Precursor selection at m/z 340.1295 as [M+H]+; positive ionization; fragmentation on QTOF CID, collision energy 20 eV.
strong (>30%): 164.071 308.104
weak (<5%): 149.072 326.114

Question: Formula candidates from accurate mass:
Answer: C18H23ClFNS (-0.5 ppm), C18H17N3O4 (+0.9 ppm), C14H21F3NO3P (+3.3 ppm), C11H14FN9O3 (+5.5 ppm); 63 CHNOPSFCl formulas within 10 ppm
Question: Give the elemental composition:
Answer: C18H17N3O4
Question: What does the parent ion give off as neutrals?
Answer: CH4O (methanol) to 308.104
Question: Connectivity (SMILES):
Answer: COC(=O)c1cccc(NCC(=O)N2CC(=O)Nc3ccccc32)c1
